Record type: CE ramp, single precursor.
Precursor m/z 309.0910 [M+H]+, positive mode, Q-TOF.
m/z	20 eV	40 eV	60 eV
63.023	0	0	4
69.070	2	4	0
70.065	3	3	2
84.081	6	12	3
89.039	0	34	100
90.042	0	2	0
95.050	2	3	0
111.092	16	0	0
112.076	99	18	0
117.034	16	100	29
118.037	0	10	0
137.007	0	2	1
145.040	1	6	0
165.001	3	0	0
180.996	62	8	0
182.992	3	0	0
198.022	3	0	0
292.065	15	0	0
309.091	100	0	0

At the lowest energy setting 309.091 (C14H17N2O4S+) is the base peak; at the highest, 89.039 (C7H5+) is.
{"fragments": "292.065 C14H14NO4S+; 180.996 C8H5O3S+; 117.034 C8H5O+; 112.076 C6H10NO+; 111.092 C6H11N2+; 89.039 C7H5+; 84.081 C5H10N+", "formula": "C14H16N2O4S", "smiles": "c1coc2c(S(=O)(=O)NC3CCC(=O)NC3C)cccc12", "name": "N-(2-methyl-6-oxopiperidin-3-yl)-1-benzofuran-7-sulfonamide"}
